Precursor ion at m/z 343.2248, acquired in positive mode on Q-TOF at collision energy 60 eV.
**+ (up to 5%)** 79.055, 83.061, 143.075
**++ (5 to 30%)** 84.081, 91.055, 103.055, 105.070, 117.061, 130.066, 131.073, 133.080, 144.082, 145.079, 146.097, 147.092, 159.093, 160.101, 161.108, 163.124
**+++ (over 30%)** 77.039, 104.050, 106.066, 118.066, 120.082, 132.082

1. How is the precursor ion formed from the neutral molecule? [M+H]+
2. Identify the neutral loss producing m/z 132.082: C9H17N5O
3. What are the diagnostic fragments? 77.039 = phenyl
4. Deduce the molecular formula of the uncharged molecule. C18H26N6O
5. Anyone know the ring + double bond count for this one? 9
6. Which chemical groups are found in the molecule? amide, aniline nitrogen, benzene ring, piperazine
7. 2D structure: CC(C(=O)N1CCN(c2ccccc2)CC1)n1nnnc1C(C)(C)C
